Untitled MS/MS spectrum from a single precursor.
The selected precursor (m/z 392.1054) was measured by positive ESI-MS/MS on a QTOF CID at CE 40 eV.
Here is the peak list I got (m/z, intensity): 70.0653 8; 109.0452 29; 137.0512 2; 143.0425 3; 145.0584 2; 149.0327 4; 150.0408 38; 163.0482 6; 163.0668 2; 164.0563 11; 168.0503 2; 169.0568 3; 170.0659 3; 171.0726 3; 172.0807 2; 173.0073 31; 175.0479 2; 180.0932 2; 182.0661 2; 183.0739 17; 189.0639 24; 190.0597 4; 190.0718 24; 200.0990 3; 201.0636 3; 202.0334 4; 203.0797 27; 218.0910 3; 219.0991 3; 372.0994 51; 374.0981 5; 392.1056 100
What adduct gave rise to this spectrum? [M+H]+. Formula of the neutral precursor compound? C16H17F4N3O2S. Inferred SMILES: Cc1cc(F)cc(S(=O)(=O)NCC2CCc3nc(C(F)(F)F)cn3C2)c1.
